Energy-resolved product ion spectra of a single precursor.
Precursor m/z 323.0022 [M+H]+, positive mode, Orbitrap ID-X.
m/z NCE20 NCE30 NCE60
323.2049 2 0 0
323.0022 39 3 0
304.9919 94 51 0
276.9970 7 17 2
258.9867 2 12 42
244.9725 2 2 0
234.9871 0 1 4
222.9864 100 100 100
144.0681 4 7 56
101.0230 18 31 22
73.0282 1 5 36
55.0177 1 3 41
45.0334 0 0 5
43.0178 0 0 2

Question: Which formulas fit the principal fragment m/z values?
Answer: 304.9919 C13H10BrN2O2+, 276.9970 C12H10BrN2O+, 258.9867 C12H8BrN2+, 222.9864 C9H8BrN2+, 144.0681 C9H8N2+, 101.0230 C4H5O3+, 73.0282 C3H5O2+, 55.0177 C3H3O+
Question: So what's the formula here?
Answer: C13H11BrN2O3
Question: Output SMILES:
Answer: O=C(O)CCC(=O)Nc1ccc(Br)c2cccnc12
